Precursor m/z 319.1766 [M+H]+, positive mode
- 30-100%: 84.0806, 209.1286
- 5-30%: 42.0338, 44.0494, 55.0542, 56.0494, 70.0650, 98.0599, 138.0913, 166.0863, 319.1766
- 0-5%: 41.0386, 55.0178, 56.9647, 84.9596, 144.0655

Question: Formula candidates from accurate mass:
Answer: C16H22N4O3 (+0.4 ppm), C14H24F2N4S (+1.1 ppm), C9H22N10OS (-1.7 ppm), C13H26ClF3N2O (+2.4 ppm), C15H26O7 (+4.6 ppm); 14 CHNOPSFCl formulas within 5 ppm
Question: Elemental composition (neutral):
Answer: C16H22N4O3
Question: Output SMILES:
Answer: Cc1ccc(OC2CCCN(C(=O)C3CC(=O)N(C)C3)C2)nn1
Question: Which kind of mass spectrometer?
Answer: Orbitrap ID-X, MSn scans merged into one pseudo-MS2
Question: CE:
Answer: NCE 15/20/30/40/60 merged
